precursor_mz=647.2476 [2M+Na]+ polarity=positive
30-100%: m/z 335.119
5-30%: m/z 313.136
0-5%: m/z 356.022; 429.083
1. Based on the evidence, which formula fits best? C15H18F2N2O3
2. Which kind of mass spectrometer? Bruker timsTOF Pro 2
3. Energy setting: 20 eV
4. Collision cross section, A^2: 237.2
